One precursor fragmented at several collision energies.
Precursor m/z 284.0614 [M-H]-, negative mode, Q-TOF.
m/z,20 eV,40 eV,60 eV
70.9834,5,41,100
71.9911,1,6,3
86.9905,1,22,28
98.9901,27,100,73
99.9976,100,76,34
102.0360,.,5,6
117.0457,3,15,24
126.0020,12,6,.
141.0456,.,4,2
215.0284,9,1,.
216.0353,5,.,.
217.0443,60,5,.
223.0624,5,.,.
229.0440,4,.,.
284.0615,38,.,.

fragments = 217.0443 C11H9N2OS-; 117.0457 C7H5N2-; 99.9976 C2H2N3S-; 98.9901 C4H3OS-; 86.9905 C3H3OS-
formula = C13H11N5OS
smiles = N#Cc1ccc(N2CCC(Sc3cnn[nH]3)C2=O)cc1
name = 4-[2-oxo-3-(1H-1,2,3-triazol-5-ylsulfanyl)pyrrolidin-1-yl]benzonitrile
